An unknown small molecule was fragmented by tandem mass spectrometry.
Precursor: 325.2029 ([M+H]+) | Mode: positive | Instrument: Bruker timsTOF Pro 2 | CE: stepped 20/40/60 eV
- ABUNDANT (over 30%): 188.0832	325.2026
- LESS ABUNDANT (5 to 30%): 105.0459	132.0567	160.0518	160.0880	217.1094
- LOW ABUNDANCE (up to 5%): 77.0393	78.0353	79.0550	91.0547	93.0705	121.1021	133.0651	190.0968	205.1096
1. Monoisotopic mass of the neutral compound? 324.1950
2. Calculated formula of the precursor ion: C19H25N4O+
3. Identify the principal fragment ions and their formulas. 188.0832 C10H10N3O+, 160.0880 C9H10N3+, 132.0567 C7H6N3+
4. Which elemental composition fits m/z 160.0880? C9H10N3+
5. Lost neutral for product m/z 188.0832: C9H15N
6. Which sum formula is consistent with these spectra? C19H24N4O
7. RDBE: 10
8. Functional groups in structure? amide, pyridine, pyrazole
9. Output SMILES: CCn1ncc2cc(C(=O)N3CC4(CCC4)C3C3CC3)c(C)nc21
10. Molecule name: 1-cyclopropyl-2-{1-ethyl-6-methyl-1H-pyrazolo[3,4-b]pyridine-5-carbonyl}-2-azaspiro[3.3]heptane
